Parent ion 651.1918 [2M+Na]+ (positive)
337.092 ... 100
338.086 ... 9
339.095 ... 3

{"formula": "C15H14N4O4", "instrument": "Bruker timsTOF Pro 2", "collision_energy": "40 eV", "ccs": "261.0"}
